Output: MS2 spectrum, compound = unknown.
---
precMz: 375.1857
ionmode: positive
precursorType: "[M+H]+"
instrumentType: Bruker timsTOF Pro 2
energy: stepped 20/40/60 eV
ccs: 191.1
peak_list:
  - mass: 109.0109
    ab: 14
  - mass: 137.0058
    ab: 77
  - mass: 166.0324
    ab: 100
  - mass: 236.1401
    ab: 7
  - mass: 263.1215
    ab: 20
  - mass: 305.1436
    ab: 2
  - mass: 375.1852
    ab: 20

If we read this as [M+H]+, the neutral should be 375.1857 - 1.0073 = 374.1784 Da.
Taking C19H26N4O2S from the 78 candidates at 10 ppm (+2.1 ppm error, RDBE 9).
Working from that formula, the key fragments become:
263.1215 C14H19N2OS+, loss of C5H8N2O
236.1401 C12H18N3O2+, loss of C7H9NS
166.0324 C8H8NOS+, loss of C11H19N3O
137.0058 C7H5OS+, loss of C12H22N4O
109.0109 C6H5S+, loss of C13H22N4O2
Structural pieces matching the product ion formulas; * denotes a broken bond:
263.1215 *C1CCCCCN1C(=O)c1cc2c(s1)CCNC2
236.1401 *C(=O)N1CCCCCC1c1noc(C(C)C)n1
166.0324 *C(=O)c1cc2c(s1)CCNC2
The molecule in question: 2-[5-(propan-2-yl)-1,2,4-oxadiazol-3-yl]-1-{4H,5H,6H,7H-thieno[3,2-c]pyridine-2-carbonyl}azepane (C19H26N4O2S), SMILES CC(C)c1nc(C2CCCCCN2C(=O)c2cc3c(s2)CCNC3)no1.
